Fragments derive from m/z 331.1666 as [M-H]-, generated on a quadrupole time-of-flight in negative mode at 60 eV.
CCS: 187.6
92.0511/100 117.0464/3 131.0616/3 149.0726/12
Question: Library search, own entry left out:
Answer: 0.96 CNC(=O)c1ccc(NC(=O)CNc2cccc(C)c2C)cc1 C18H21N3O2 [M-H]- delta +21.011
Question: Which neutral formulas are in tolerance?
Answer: C18H24N2O4 (+0.8 ppm), C11H24N8O2S (-1.3 ppm), C19H20N6 (-3.2 ppm), C14H20N8O2 (+8.9 ppm), C10H25FN4O7 (+9.5 ppm); 35 CHNOPSFCl formulas within 10 ppm
Question: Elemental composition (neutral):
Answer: C18H24N2O4
Question: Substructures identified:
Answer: carboxylic acid, amide, benzene ring
Question: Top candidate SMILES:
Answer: CNC(=O)c1ccc(NC(=O)CC2(C(=O)O)CCCCCC2)cc1
